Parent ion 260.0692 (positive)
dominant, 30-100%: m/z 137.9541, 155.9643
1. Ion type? [M+Na]+
2. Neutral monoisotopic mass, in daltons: 237.0801
3. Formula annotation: C12H12FNO3
4. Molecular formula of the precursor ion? C12H12FNNaO3+
5. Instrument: Orbitrap ID-X
6. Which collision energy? 30% (normalized)
